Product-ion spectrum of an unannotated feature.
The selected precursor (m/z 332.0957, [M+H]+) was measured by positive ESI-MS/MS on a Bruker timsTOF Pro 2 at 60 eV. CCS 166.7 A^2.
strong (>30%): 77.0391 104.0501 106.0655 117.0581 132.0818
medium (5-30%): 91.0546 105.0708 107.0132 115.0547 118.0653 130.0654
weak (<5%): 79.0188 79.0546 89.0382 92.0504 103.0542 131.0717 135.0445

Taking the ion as [M+H]+, the neutral mass is 332.0957 - 1.0073 = 331.0884 Da.
Taking C17H17NO4S from the 69 candidates at 10 ppm (+1.8 ppm error, RDBE 10).
Reading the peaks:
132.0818 C9H10N+, loss of C8H8O4S
107.0132 C6H3O2+, loss of C11H15NO2S
106.0655 C7H8N+, loss of C10H10O4S
104.0501 C7H6N+, loss of C10H12O4S
77.0391 C6H5+, loss of C11H13NO4S; phenyl
Bond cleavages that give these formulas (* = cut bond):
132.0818 *N(CC=C)c1ccccc1
106.0655 *CN(*)c1ccccc1
104.0501 *CN(*)c1ccccc1
77.0391 *c1ccccc1
Everything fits C(C=C)N(c1ccccc1)S(=O)(=O)c1ccc2c(c1)OCCO2, a C17H17NO4S molecule.
